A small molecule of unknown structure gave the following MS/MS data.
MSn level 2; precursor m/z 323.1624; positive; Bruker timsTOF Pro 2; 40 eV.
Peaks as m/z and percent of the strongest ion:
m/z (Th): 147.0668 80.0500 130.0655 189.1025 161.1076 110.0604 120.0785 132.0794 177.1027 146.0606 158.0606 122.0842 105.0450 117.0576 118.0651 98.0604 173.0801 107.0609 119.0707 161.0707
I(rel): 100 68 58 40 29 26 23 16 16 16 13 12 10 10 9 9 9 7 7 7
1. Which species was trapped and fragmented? [M+H]+
2. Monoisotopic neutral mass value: 322.1542
3. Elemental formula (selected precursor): C17H19N6O+
4. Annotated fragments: 189.1025 C11H13N2O+; 177.1027 C10H13N2O+; 161.1076 C10H13N2+; 147.0668 C7H7N4+; 132.0794 C9H10N+; 130.0655 C9H8N+; 110.0604 C6H8NO+; 80.0500 C5H6N+
5. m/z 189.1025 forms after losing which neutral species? C6H6N4
6. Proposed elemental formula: C17H18N6O
7. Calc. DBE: 12
8. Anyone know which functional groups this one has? lactam, nitrile, pyridine, pyrimidine
9. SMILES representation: Cc1cc(C#N)nc(NCC2CC(=O)N(C)C2c2ccncc2)n1
